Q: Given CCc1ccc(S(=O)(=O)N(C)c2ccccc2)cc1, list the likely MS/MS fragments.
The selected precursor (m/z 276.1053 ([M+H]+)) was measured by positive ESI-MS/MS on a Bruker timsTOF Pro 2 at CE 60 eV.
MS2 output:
```
77.0395/35 "C6H5+"
79.0574/3
93.0590/9 "C6H7N+"
106.0657/100 "C7H8N+"
107.0772/4
153.0575/4
169.0890/2
```
CCS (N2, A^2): 162.9
